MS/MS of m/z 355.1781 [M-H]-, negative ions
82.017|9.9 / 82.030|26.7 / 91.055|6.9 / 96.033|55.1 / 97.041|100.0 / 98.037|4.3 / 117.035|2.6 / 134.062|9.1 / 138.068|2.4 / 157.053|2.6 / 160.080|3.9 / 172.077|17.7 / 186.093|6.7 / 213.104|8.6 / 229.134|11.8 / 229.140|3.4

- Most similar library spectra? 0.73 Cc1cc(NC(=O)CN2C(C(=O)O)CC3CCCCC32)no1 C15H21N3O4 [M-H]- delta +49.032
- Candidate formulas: C12H24N10OS (-0.4 ppm), C19H24N4O3 (+1.5 ppm), C18H29ClN2O3 (-3.6 ppm), C19H29FO3S (+9.1 ppm); 52 CHNOPSFCl formulas within 10 ppm
- Formula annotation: C19H24N4O3
- Determine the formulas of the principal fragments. 229.134 C14H17N2O-; 213.104 C13H13N2O-; 172.077 C11H10NO-; 134.062 C8H8NO-; 97.041 C4H5N2O-; 96.033 C4H4N2O-; 82.030 C4H4NO-; 82.017 C3H2N2O-
- Any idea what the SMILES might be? Cc1cc(NC(=O)CN2CCC(NC(=O)c3ccccc3C)CC2)no1
- Putative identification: 2-methyl-N-(1-{[(5-methyl-1,2-oxazol-3-yl)carbamoyl]methyl}piperidin-4-yl)benzamide
- Which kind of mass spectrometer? Bruker timsTOF Pro 2
- Which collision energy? 60 eV
- Collision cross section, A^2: 187.4
